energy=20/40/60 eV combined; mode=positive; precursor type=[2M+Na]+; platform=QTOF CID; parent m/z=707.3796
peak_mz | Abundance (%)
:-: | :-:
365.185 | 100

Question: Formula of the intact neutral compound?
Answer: C20H26N2O3
Question: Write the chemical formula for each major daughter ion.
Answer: 365.185 C20H26N2NaO3+
